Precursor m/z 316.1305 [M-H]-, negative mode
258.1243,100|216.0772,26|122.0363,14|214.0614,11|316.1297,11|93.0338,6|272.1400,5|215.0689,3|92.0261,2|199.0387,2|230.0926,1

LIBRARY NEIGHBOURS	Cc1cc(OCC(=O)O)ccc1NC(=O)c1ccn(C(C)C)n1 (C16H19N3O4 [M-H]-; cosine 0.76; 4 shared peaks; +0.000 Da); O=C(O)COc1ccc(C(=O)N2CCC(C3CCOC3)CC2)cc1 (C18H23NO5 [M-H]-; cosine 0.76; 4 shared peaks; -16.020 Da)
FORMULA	C16H19N3O4
GROUPS	carboxylic acid; amide; benzene ring; pyrazole
SMILES	Cc1cc(NC(=O)c2cccc(OCC(=O)O)c2)nn1C(C)C
INSTRUMENT	Bruker timsTOF Pro 2
COLLISION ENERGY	20/40/60 eV combined
CCS	170.3
